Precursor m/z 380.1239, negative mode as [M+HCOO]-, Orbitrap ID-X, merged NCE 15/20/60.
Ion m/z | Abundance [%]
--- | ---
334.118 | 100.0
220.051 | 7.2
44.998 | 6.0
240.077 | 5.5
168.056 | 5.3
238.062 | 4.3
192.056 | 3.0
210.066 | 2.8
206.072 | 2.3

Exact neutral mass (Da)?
335.1270
What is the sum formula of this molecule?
C19H17N3O3
Which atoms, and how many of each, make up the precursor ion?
C20H18N3O5-
Exercise: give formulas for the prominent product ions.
334.118 C19H16N3O3-, 240.077 C13H10N3O2-, 238.062 C13H8N3O2-, 220.051 C13H6N3O-, 192.056 C12H6N3-
What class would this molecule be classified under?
Diazanaphthalenes / Benzodiazines
Enter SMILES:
Cc1ccc(CNc2ncnc3ccc(-c4ccc(CO)o4)cc23)o1
